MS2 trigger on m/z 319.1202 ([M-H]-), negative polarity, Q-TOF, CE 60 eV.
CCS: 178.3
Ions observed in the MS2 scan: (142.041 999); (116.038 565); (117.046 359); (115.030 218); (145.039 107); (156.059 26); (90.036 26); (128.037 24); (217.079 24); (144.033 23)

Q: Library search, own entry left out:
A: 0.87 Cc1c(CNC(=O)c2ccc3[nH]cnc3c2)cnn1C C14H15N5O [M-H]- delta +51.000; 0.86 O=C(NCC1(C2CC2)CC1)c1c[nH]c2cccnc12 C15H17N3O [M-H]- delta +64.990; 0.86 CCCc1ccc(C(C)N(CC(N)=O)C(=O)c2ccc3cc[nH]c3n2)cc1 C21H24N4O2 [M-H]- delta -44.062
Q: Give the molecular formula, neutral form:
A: C18H16N4O2
Q: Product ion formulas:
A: 142.041 C8H4N3-, 117.046 C7H5N2-, 116.038 C7H4N2-
Q: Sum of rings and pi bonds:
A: 13
Q: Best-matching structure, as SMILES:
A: O=C1NCCN(C(=O)c2c[nH]c3ncccc23)C1c1ccccc1
